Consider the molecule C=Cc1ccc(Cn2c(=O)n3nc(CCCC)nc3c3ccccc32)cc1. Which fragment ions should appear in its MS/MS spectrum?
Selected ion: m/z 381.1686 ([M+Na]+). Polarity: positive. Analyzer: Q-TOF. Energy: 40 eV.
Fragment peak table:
INTENSE [30-100%]: 117.070 [C9H9+]
MODERATE [5-30%]: 115.054 [C9H7+],91.055 [C7H7+]
FAINT [0-5%]: 381.170 [C22H22N4NaO+],222.053,131.049
